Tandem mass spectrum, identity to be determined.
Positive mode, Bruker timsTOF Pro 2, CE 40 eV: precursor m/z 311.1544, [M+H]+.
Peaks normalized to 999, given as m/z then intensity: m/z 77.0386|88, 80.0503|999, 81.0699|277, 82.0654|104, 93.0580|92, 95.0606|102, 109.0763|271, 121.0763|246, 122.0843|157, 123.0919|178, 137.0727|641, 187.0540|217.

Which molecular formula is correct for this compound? C14H22N4O2S. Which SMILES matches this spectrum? Cn1nc(C2CC2)cc1S(=O)(=O)N1CC(N)C2(CCC2)C1.
